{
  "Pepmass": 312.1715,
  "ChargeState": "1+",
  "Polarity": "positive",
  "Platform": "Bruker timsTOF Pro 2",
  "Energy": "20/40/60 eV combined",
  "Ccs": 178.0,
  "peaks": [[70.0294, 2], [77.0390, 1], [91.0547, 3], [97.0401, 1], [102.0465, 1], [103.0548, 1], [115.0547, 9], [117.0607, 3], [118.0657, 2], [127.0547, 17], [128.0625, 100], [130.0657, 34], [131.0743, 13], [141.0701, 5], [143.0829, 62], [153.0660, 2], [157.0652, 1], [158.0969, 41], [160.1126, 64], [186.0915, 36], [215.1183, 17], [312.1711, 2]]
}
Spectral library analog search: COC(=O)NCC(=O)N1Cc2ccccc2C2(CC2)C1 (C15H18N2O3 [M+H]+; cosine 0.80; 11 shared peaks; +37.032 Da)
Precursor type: [M+H]+
Formula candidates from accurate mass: C18H21N3O2 (+2.7 ppm), C13H22ClN7 (+5.5 ppm), C13H27FNO4P (-6.3 ppm), C11H18FN9O (+7.7 ppm), C12H26ClN3O4 (+9.8 ppm); 25 CHNOPSFCl formulas within 10 ppm
So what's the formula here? C18H21N3O2
Give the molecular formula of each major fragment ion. 186.0915 C12H12NO+, 160.1126 C11H14N+, 158.0969 C11H12N+, 131.0743 C9H9N+, 130.0657 C9H8N+, 128.0625 C10H8+, 127.0547 C10H7+, 115.0547 C9H7+
Note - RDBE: 10
Report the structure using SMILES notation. CCc1noc(C)c1NC(=O)N1Cc2ccccc2C2(CC2)C1
Any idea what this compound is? N-(3-ethyl-5-methyl-1,2-oxazol-4-yl)-2',3'-dihydro-1'H-spiro[cyclopropane-1,4'-isoquinoline]-2'-carboxamide
